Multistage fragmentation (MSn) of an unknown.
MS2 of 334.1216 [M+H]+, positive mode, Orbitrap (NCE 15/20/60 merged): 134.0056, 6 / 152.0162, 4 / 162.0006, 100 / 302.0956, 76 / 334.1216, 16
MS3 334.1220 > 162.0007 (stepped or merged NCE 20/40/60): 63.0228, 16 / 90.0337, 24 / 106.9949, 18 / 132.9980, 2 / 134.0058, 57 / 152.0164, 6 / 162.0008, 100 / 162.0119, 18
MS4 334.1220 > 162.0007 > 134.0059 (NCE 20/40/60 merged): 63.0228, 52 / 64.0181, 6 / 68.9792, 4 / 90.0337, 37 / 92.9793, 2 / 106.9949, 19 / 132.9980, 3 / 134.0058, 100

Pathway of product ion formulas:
C16H20N3O3S+ -(C8H16N2O2)-> C8H4NOS+ -(CO)-> C7H4NS+
formula	C16H19N3O3S
smiles	COC(=O)N1CCC(CNC(=O)c2ccc3ncsc3c2)CC1
